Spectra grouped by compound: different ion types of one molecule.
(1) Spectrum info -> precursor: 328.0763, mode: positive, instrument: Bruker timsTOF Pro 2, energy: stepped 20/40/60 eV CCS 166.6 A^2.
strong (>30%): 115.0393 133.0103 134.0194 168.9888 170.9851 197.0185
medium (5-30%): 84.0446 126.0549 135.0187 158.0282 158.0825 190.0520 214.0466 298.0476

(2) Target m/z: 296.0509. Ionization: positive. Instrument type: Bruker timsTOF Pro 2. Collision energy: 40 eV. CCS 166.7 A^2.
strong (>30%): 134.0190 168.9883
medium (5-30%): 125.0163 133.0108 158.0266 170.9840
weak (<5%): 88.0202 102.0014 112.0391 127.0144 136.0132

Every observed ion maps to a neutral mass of 327.0690 from 328.0763 as [M+H]+; 327.0698 from 296.0509 as [M+H-CH3OH]+.
Which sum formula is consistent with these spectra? C15H18ClNO3S
Peak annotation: from the [M+H-CH3OH]+ precursor, 168.9883 C8H6ClS+, 158.0266 C6H8NO2S+, 134.0190 C8H6S+, 133.0108 C8H5S+, 125.0163 C7H6Cl+
Structure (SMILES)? COC(=O)CCC(=O)N1CCSCC1c1ccc(Cl)cc1
